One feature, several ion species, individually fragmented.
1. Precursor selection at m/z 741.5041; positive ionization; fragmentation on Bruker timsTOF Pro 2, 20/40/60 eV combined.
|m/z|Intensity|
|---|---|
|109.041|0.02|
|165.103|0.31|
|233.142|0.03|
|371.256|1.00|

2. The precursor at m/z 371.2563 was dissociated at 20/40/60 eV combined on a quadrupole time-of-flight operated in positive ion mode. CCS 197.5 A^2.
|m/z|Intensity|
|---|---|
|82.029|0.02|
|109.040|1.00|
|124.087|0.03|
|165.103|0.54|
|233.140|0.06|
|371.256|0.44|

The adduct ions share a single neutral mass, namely 370.2484 from 741.5041 as [2M+H]+, 370.2490 from 371.2563 as [M+H]+.
formula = C20H30N6O
fragments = from the [M+H]+ precursor, 233.140 C12H17N4O+; 165.103 C9H13N2O+; 109.040 C5H5N2O+
smiles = CCC(C)n1ncc(C(=O)N2CCC(N(C)c3ccc(C)nn3)CC2)c1C
name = N-{1-[1-(butan-2-yl)-5-methyl-1H-pyrazole-4-carbonyl]piperidin-4-yl}-N,6-dimethylpyridazin-3-amine
